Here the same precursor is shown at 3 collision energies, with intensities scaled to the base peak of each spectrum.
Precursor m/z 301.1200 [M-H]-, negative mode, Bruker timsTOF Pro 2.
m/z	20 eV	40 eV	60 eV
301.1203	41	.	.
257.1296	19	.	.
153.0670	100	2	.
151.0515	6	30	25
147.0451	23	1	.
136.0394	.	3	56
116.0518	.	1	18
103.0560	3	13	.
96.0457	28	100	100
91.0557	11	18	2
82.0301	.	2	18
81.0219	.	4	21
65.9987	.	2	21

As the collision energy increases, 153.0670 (C7H9N2O2-) gives way to 96.0457 (C5H6NO-) as the dominant ion.
{"fragments": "257.1296 C15H17N2O2-; 153.0670 C7H9N2O2-; 151.0515 C7H7N2O2-; 147.0451 C9H7O2-; 136.0394 C7H6NO2-; 116.0518 C8H6N-; 103.0560 C8H7-; 96.0457 C5H6NO-", "formula": "C16H18N2O4", "smiles": "Cc1noc(C)c1C(=O)N(C)C(Cc1ccccc1)C(=O)O"}
